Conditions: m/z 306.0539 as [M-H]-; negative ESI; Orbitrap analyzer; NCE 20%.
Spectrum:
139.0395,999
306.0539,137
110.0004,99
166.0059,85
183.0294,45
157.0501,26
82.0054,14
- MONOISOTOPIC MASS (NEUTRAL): 307.0611
- Annotate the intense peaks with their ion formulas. 166.0059 C8H5ClNO-; 139.0395 C7H7O3-
- what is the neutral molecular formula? C15H14ClNO4
- Give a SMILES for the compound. CCOc1coc(C(=O)NCc2ccccc2Cl)cc1=O
